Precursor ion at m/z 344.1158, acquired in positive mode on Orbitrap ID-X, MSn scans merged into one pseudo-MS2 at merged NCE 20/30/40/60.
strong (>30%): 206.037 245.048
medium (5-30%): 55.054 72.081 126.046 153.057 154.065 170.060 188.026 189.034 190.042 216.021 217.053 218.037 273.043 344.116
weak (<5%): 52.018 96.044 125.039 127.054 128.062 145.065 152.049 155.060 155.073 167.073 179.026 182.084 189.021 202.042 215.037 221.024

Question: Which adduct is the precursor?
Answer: [M+H]+
Question: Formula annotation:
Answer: C18H18ClN3O2
Question: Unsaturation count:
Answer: 11
Question: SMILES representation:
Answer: O=C(CNC(=O)c1cncc(-c2ccc(Cl)cc2)c1)NCC1CC1
Question: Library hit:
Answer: 2-{[5-(4-chlorophenyl)pyridin-3-yl]formamido}-N-(cyclopropylmethyl)acetamide
